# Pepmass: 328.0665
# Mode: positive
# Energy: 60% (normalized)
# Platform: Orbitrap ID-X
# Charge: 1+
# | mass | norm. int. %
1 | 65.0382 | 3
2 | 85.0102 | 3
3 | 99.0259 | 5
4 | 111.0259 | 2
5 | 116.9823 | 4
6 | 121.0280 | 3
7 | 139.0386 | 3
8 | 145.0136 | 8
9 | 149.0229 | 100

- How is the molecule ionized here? [M+H]+
- Neutral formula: C14H17NO4S2
- Fragment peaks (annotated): 149.0229 C8H5O3+; 145.0136 C6H9S2+; 121.0280 C7H5O2+; 116.9823 C4H5S2+; 99.0259 C5H7S+; 85.0102 C4H5S+
- Structure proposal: O=C(NCC1(O)CSCCSC1)c1ccc2c(c1)OCO2
